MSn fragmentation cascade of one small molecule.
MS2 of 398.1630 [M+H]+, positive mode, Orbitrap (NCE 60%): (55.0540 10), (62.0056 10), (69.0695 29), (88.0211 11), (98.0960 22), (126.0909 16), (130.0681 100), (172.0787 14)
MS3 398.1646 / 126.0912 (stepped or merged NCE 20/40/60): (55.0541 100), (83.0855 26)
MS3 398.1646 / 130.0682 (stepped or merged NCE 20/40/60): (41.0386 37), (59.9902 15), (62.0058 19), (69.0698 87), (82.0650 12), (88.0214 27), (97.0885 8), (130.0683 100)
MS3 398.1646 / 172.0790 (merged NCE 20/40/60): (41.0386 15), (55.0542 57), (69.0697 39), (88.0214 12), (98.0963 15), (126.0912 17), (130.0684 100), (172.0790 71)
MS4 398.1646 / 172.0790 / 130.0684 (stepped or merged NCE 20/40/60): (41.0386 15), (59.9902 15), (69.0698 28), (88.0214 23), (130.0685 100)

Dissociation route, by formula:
C20H24N5O2S+, minus C13H12N4OS gives C7H12NO+
C20H24N5O2S+, minus C14H12N4O2 gives C6H12NS+
C20H24N5O2S+, minus C12H10N4O gives C8H14NOS+, minus C2H2O gives C6H12NS+
{"formula": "C20H23N5O2S", "smiles": "C1CN(C(=O)CSc2ccc3nnc(-c4ccc(OC)cc4)n3n2)CCC1C"}
